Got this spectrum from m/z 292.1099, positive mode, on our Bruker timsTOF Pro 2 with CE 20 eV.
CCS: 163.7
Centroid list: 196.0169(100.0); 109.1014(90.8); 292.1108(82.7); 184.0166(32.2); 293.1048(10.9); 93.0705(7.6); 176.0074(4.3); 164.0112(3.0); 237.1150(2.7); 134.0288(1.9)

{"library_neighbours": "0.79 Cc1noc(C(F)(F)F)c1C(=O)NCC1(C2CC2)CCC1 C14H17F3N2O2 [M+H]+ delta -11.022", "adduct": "[M+H-H2O]+", "formula": "C12H18F3N3OS", "groups": "alcohol, trifluoromethyl", "smiles": "CN(CC1(O)CCCCCC1)c1nc(C(F)(F)F)ns1"}
